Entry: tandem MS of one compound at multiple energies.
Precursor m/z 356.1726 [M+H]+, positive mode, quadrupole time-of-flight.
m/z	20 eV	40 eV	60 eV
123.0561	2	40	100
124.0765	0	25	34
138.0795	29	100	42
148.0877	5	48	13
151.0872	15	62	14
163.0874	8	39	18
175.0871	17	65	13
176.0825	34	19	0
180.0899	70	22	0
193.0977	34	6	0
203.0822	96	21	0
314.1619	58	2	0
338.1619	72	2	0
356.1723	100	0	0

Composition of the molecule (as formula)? C18H21N5O3
Identity: N-[2-({[3-(1,5-dimethyl-1H-pyrazol-4-yl)-1,2-oxazol-5-yl]methyl}amino)-4-methoxyphenyl]acetamide
Structural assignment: COc1ccc(NC(C)=O)c(NCc2cc(-c3cnn(C)c3C)no2)c1
